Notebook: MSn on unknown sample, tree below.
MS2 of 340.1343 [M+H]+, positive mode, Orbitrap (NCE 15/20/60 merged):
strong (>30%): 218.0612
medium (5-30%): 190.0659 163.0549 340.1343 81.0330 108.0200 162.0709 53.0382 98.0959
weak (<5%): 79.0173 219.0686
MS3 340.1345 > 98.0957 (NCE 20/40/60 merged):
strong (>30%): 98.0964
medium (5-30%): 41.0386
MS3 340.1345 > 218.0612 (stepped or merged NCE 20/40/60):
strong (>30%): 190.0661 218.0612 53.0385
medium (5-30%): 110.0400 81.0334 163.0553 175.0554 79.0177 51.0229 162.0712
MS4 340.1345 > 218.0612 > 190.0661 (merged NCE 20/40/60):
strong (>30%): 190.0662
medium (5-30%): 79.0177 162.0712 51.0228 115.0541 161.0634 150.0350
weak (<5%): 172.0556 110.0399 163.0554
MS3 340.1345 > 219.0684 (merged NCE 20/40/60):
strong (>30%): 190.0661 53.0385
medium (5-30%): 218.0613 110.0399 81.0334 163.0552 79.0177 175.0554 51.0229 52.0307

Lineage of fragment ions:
C20H19FNO3+ -(C8H10O)-> C12H9FNO2+ -(CO)-> C11H9FNO+
Formula	C20H18FNO3
Smiles	Cc1ccc(OCc2ccc(C(=O)Nc3ccc(F)cc3)o2)cc1C
Name	5-[(3,4-dimethylphenoxy)methyl]-N-(4-fluorophenyl)furan-2-carboxamide
